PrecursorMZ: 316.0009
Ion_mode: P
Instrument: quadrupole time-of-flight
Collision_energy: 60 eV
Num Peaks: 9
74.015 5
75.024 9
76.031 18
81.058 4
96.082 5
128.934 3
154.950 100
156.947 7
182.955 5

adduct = [M+H-H2O]+
precursor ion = C12H15BrNO2S+
fragments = 154.950 C6H4Br+; 96.082 C6H10N+; 81.058 C5H7N+; 76.031 C6H4+; 75.024 C6H3+; 74.015 C6H2+
formula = C12H16BrNO3S
rdbe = 5
smiles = CN(CC1(CO)CC1)S(=O)(=O)c1cccc(Br)c1
name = 3-bromo-N-{[1-(hydroxymethyl)cyclopropyl]methyl}-N-methylbenzene-1-sulfonamide
